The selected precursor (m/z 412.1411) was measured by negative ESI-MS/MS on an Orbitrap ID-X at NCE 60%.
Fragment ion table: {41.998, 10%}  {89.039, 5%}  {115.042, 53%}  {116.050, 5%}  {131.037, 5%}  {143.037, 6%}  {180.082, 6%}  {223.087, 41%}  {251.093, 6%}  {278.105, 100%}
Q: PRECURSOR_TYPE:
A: [M-H]-
Q: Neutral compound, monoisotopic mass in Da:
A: 413.1488
Q: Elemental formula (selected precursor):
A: C23H18N5O3-
Q: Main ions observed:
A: 278.105 C15H12N5O-; 116.050 C8H6N-; 115.042 C8H5N-; 89.039 C7H5-; 41.998 CNO-
Q: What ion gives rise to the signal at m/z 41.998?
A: CNO-
Q: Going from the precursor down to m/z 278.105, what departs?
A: C8H6O2
Q: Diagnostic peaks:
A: 41.998 = cyanate
Q: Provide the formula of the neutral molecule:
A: C23H19N5O3
Q: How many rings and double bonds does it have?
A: 17
Q: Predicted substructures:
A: carboxylic acid; amide; benzene ring; pyridine
Q: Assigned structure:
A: O=C(O)c1ccc(Cn2cc(-c3ccc(C(=O)NCc4cccnc4)cc3)nn2)cc1
